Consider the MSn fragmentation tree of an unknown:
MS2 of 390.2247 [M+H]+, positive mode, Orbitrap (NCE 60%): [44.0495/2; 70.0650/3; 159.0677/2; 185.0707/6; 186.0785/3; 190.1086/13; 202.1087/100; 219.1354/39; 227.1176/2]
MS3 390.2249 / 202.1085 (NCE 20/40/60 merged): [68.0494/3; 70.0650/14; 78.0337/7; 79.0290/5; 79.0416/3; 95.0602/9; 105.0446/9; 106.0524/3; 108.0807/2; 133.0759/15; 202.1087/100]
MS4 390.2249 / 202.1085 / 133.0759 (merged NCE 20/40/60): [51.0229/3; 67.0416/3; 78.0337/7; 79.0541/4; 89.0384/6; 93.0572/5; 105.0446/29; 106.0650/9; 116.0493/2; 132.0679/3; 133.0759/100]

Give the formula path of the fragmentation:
C18H28N7O3+, minus C8H16N2O3 gives C10H12N5+
Q: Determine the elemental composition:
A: C18H27N7O3
Q: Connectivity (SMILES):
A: CC(NC(=O)OC(C)(C)C)C(=O)NCc1nnc2ccc(N3CCCC3)nn12
